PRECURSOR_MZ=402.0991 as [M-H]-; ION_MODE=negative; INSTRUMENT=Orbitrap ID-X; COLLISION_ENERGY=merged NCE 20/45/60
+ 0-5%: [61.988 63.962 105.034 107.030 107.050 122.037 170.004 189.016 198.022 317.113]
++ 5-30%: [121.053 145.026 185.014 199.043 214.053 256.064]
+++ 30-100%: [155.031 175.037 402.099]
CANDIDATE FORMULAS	C18H20F3NO4S (-0.3 ppm), C13H26NO9PS (-0.5 ppm), C15H18F5NO6 (+2.4 ppm); 84 CHNOPSFCl formulas within 5 ppm
FORMULA	C18H20F3NO4S
RDBE	8
GROUPS	alcohol; sulfonamide; benzene ring; trifluoromethyl
SMILES	c1(C(O)CNS(=O)(=O)c2ccc(OCC)c(C)c2)ccc(C(F)(F)F)cc1
